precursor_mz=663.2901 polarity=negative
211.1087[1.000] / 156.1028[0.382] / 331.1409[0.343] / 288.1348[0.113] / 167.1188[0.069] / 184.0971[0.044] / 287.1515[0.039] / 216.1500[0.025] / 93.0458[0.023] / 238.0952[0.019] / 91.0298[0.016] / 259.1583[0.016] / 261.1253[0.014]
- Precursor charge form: [2M-H]-
- How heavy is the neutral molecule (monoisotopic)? 332.1485
- Assigned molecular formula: C16H20N4O4
- What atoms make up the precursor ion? C32H39N8O8-
- What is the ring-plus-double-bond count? 9
- SMILES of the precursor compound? O=C(O)CCC1CCCN(C(=O)Cn2nc3ccccn3c2=O)C1
- Substance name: 3-[1-(2-{3-oxo-2H,3H-[1,2,4]triazolo[4,3-a]pyridin-2-yl}acetyl)piperidin-3-yl]propanoic acid
- Instrument: Bruker timsTOF Pro 2
- Energy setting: 60 eV
- CCS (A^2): 240.1
